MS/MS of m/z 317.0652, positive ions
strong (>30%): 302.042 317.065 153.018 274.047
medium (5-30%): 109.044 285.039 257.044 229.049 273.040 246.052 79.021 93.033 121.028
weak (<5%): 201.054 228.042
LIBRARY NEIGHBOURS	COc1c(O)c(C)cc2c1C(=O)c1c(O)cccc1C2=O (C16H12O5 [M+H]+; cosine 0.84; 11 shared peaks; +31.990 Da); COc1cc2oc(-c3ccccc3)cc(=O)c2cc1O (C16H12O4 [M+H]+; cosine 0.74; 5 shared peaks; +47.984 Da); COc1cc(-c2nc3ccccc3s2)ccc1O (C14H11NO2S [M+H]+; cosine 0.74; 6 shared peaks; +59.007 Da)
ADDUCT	[M+H]+
NEUTRAL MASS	316.0583
CANDIDATE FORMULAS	C10H5FN10O2 (-0.6 ppm), C16H12O7 (-1.2 ppm), C10H13N4O6P (+2.1 ppm), C13H12F3N2O2P (-2.9 ppm), C7H11F3N6O3S (+4.4 ppm); 44 CHNOPSFCl formulas within 5 ppm
FORMULA	C16H12O7
CLASS	Phenylpropanoids and polyketides / Flavonoids
NP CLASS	Shikimates and Phenylpropanoids > Flavonoids > Flavonols
NAME	Tamarixetin
SMILES	COc1ccc(-c2oc3cc(O)cc(O)c3c(=O)c2O)cc1O
REPORTED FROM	Ginkgo biloba, Chromolaena odorata, Tamarix senegalensis, Tamarix nilotica, among others
INSTRUMENT	Orbitrap ID-X
COLLISION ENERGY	NCE 45
